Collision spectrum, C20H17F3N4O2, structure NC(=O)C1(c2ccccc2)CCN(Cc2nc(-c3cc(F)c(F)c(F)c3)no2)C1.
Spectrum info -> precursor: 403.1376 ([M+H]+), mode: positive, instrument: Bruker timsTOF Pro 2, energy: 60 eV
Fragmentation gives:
{203.1183, 7}
{185.0324, 2}
{174.0918, 6}
{158.0972, 29}
{146.0970, 100}
{145.0885, 3}
{144.0812, 7}
{143.0730, 5}
{131.0860, 6}
{129.0703, 23}
{128.0624, 5}
{117.0703, 18}
{115.0544, 7}
{105.0702, 7}
{104.0524, 2}
{103.0542, 5}
{91.0544, 19}
